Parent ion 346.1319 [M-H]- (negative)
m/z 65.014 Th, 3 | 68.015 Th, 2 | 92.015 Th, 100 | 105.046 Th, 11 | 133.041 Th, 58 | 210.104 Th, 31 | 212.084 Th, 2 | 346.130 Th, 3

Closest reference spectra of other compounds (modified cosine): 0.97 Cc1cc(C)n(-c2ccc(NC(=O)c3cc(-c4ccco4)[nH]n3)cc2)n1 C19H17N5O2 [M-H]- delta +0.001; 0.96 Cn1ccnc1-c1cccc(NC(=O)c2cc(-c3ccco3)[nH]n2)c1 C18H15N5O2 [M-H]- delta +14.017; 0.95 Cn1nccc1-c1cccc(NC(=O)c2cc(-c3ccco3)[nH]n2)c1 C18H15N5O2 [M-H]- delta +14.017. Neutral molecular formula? C19H17N5O2. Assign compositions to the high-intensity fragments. 210.104 C13H12N3-, 133.041 C7H5N2O-, 105.046 C6H5N2-, 65.014 C3HN2-. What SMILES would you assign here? Cc1cc(C)n(-c2cccc(NC(=O)c3cc(-c4ccco4)[nH]n3)c2)n1. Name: N-[3-(3,5-dimethyl-1H-pyrazol-1-yl)phenyl]-5-(furan-2-yl)-1H-pyrazole-3-carboxamide. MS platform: Bruker timsTOF Pro 2. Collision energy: 40 eV. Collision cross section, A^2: 194.6.
